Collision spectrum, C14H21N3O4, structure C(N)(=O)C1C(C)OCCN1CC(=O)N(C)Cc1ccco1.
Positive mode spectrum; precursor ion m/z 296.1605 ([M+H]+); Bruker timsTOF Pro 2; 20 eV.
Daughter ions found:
(81.0337, 24); (100.0760, 6); (112.0762, 35); (157.0976, 15); (169.0975, 5); (170.1055, 10); (171.1130, 8); (214.1191, 2); (251.1398, 100); (296.1605, 12)
